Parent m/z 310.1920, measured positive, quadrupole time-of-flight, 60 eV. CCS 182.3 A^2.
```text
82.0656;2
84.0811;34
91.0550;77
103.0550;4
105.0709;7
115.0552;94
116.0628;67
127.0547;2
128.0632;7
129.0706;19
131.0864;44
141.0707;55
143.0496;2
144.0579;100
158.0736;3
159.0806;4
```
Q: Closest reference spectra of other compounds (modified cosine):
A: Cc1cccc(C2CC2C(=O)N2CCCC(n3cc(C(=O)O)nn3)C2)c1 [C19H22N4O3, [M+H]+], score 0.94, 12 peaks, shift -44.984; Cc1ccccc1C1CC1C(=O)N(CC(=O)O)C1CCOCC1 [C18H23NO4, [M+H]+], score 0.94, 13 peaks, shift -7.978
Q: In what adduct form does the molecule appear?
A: [M+H]+
Q: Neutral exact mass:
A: 309.1841
Q: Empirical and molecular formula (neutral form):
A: C19H23N3O
Q: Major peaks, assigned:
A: 144.0579 C8H6N3+; 115.0552 C9H7+; 91.0550 C7H7+
Q: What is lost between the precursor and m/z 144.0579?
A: C11H18O
Q: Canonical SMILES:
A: Cc1cccc(C2CC2C(=O)N2CCCC2Cn2cccn2)c1
